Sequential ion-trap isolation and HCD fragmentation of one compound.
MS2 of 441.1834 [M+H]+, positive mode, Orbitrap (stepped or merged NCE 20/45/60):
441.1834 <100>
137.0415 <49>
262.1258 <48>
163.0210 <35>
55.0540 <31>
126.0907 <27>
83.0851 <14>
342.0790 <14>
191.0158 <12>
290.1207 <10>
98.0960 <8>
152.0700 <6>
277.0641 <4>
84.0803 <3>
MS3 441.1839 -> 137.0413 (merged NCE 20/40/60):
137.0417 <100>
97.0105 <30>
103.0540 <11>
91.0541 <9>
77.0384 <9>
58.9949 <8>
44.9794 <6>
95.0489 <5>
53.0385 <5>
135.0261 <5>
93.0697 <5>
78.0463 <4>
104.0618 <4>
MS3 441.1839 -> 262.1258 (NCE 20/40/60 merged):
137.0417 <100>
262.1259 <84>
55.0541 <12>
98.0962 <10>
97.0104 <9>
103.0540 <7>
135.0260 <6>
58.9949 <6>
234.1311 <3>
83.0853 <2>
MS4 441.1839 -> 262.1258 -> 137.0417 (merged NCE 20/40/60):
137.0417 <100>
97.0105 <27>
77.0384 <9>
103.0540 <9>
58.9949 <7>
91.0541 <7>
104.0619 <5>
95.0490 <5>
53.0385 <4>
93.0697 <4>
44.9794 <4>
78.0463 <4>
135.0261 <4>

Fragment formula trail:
C24H29N2O4S+ -(C16H20N2O4)-> C8H9S+
C24H29N2O4S+ -(C9H9NO3)-> C15H20NOS+ -(C7H11NO)-> C8H9S+
formula: C24H28N2O4S
smiles: CC1CCN(C(=O)c2cc3c(s2)CCC(C(=O)Nc2ccc4c(c2)OCCO4)C3)CC1
